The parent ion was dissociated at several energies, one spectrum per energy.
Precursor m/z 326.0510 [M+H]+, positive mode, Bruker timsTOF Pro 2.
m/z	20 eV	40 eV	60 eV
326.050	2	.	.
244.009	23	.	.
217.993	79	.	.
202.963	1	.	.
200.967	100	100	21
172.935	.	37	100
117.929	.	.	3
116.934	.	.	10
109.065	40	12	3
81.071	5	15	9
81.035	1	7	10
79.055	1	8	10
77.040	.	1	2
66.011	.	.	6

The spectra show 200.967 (C6H6BrN2O+) as the strongest signal at low energy, with 172.935 (C4H2BrN2O+) taking its place at high energy.
Formula	C13H16BrN3O2
Smiles	C(C)(Cc1ccco1)NC(=O)c1nn(CC)cc1Br
Name	4-bromo-1-ethyl-N-[1-(furan-2-yl)propan-2-yl]-1H-pyrazole-3-carboxamide
